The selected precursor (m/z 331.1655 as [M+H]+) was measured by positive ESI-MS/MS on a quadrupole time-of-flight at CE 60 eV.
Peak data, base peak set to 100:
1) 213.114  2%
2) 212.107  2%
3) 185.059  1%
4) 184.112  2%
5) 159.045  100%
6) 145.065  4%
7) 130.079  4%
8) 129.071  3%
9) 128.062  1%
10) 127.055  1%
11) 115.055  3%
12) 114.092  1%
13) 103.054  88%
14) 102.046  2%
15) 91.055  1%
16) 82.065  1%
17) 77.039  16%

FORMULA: C18H22N2O4
SMILES: CNC(=O)C1(COC)CCCN1C(=O)c1cc2cc(C)ccc2o1
